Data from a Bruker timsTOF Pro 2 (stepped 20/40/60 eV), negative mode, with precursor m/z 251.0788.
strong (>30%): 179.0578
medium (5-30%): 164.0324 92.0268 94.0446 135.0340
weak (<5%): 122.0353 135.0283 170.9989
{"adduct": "[M-H]-", "neutral_mass": "252.0859", "candidate_formulas": "C10H12N4O4 (+0.9 ppm), C10H20O3S2 (+2.7 ppm), C12H19Cl2F (+5.1 ppm), C9H16O8 (+6.2 ppm), C8H9FN8O (-9.0 ppm); 18 CHNOPSFCl formulas within 10 ppm", "formula": "C10H12N4O4", "fragments": "179.0578 C7H7N4O2-", "class": "Organoheterocyclic compounds / Imidazopyrimidines", "smiles": "Cn1c(=O)c2c(ncn2CCC(=O)O)n(C)c1=O", "name": "3-(1,3-dimethyl-2,6-dioxo-2,3,6,7-tetrahydro-1H-purin-7-yl)propanoic acid"}
